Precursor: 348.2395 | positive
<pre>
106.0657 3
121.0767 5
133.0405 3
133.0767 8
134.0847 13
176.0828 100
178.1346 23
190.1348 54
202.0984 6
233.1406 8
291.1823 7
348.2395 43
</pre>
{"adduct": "[M+H]+", "formula": "C18H29N5O2", "fragments": "291.1823 C15H23N4O2+; 233.1406 C12H17N4O+; 202.0984 C11H12N3O+; 190.1348 C11H16N3+; 178.1346 C10H16N3+; 176.0828 C9H10N3O+; 134.0847 C8H10N2+; 133.0767 C8H9N2+", "groups": "methoxy, tertiary amine, urea, pyridine, piperidine, piperazine", "smiles": "COC1CCCN(C(=O)NCc2ccc(N3CCN(C)CC3)nc2)C1", "instrument": "Bruker timsTOF Pro 2", "collision_energy": "stepped 20/40/60 eV", "ccs": "192.8"}
